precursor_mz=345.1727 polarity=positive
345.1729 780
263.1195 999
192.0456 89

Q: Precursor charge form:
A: [M+H]+
Q: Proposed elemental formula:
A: C18H21FN4O2
Q: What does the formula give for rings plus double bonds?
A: 10
Q: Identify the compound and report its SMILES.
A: Cc1nccn1CC(C)CNC(=O)c1cc2c(cc1F)NC(=O)CC2
Q: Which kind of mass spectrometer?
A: Bruker timsTOF Pro 2
Q: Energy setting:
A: 20 eV
Q: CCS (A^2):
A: 186.9
